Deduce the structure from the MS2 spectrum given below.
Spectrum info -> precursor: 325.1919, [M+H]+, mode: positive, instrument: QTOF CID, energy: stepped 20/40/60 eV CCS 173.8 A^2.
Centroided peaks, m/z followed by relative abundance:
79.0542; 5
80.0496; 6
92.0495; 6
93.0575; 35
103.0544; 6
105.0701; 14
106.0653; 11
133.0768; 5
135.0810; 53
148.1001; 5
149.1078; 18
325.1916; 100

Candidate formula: C20H24N2O2. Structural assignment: COc1ccc(C(C)CC(=O)N(Cc2ccncc2)C2CC2)cc1. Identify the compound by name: N-cyclopropyl-3-(4-methoxyphenyl)-N-[(pyridin-4-yl)methyl]butanamide.
